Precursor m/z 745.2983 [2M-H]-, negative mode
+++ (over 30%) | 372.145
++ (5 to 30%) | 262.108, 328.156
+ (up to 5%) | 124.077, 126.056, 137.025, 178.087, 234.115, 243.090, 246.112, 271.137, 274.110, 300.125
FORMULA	C20H23NO6
PRECURSOR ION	C40H45N2O12-
FRAGMENTS	372.145 C20H22NO6-; 328.156 C19H22NO4-; 234.115 C13H16NO3-; 126.056 C6H8NO2-
RDBE	10
SMILES	CN(Cc1cc(C(=O)O)c(C)o1)C(=O)C1COc2c(cccc2OCC)C1
INSTRUMENT	Bruker timsTOF Pro 2
COLLISION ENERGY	40 eV
CCS	270.1
